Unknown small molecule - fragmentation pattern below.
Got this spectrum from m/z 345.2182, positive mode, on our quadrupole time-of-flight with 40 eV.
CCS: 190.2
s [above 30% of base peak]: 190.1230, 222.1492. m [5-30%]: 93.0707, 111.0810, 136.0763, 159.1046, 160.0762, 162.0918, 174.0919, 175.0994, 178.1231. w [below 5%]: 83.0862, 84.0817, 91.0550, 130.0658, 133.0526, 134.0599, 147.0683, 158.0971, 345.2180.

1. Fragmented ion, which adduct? [M+H]+
2. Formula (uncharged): C20H28N2O3
3. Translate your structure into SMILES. O=C(NC1CCCN(c2ccccc2OC)C1)C1(C)CC2CCC1O2
